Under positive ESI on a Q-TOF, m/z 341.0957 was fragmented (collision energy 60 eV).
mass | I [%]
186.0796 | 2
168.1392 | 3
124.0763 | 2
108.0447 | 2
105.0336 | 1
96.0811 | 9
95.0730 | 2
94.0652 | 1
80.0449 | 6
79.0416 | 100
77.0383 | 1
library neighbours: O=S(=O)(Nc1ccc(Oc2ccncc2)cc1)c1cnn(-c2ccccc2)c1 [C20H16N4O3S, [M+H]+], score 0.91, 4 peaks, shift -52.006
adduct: [M+H]+
formula: C18H16N2O3S
fragments: 79.0416 C5H5N+
smiles: Cc1cccc(S(=O)(=O)Nc2ccc(Oc3ccncc3)cc2)c1
